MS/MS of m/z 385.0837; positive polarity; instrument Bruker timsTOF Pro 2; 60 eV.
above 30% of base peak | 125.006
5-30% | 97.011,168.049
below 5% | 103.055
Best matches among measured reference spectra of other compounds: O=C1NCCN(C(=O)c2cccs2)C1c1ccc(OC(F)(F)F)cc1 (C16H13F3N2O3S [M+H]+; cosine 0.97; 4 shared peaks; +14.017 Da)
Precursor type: [M+H]+
What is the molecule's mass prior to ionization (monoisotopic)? 384.0755
Molecular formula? C17H15F3N2O3S
Fragmentation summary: 125.006 C6H5OS+
Loss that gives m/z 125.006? C11H11F3N2O2
Which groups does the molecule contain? amide, lactam, benzene ring, piperazine, thiophene, trifluoromethyl
Structure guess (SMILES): Cc1ccc(C(=O)N2CCNC(=O)C2c2ccc(OC(F)(F)F)cc2)s1
